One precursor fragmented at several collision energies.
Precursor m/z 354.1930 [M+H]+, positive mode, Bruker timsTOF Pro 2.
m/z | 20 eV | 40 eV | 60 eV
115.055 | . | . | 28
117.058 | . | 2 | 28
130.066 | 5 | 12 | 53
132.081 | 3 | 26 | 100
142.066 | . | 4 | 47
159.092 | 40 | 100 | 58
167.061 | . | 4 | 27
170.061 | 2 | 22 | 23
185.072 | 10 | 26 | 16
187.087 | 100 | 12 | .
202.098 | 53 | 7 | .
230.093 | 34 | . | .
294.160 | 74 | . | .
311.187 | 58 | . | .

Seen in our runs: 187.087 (C11H11N2O+) tops the low-energy scan, 132.081 (C9H10N+) tops the high-energy scan.
Formula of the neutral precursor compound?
C19H23N5O2
Write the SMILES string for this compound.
N#CCC1CCN(C(=O)C(Cc2c[nH]c3ccccc23)NC(N)=O)CC1
